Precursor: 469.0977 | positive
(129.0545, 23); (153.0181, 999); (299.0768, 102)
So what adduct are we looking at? [M+H]+
Formula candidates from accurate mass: C20H20O13 (+0.1 ppm), C20H19F3N4O2S2 (+0.6 ppm), C17H15ClF6N6O (+0.9 ppm), C16H22ClFN4O7S (+4.8 ppm), C28H18FO4P (-4.8 ppm); 217 CHNOPSFCl formulas within 5 ppm
Formula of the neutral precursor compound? C20H20O13
What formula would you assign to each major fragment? 299.0768 C13H15O8+, 153.0181 C7H5O4+
Natural-product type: Shikimates and Phenylpropanoids; Phenolic acids (C6-C1)
Any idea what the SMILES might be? c1(O)cc(C(=O)OCC2OCC(OC(=O)c3cc(O)c(O)c(O)c3)C(O)C2O)cc(O)c1O
Proposed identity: Ginnalin a
Known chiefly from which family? Sapindaceae
Instrument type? Orbitrap ID-X
Energy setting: NCE 20
